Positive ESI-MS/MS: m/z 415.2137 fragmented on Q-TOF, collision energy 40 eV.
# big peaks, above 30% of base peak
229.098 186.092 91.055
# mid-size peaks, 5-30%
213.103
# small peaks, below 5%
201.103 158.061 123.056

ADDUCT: [M+H]+
NEUTRAL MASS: 414.2056
CANDIDATE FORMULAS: C18H32F2O8 (-0.2 ppm), C16H35ClN4O4S (-0.8 ppm), C14H29ClF2N8O2 (-1.4 ppm), C25H26N4O2 (+2.0 ppm), C16H29F3N4O5 (-6.2 ppm); 100 CHNOPSFCl formulas within 10 ppm
FORMULA: C25H26N4O2
DIAGNOSTIC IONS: 91.055 = benzyl/tropylium
RDBE: 15
SMILES: Cc1nn(Cc2ccccc2)c(C)c1C(=O)N1CCC(c2nc3ccccc3o2)CC1
